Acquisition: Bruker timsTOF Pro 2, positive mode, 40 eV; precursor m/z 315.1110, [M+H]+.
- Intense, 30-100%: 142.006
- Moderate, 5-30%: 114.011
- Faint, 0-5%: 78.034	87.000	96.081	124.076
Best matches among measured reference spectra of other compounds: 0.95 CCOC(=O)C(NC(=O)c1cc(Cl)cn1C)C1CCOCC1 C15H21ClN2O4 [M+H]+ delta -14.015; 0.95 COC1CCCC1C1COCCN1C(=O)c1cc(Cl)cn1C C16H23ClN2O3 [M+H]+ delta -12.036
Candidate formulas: C14H19ClN2O4 (+1.2 ppm), C17H18ClF3 (-3.8 ppm), C10H12F2N8O2 (-4.5 ppm), C15H14N4O4 (+7.1 ppm); 54 CHNOPSFCl formulas within 10 ppm
Formula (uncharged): C14H19ClN2O4
Give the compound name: 1-(4-chloro-1-methyl-1H-pyrrole-2-carbonyl)-3-(methoxymethyl)piperidine-3-carboxylic acid
Report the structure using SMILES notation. COCC1(C(=O)O)CCCN(C(=O)c2cc(Cl)cn2C)C1
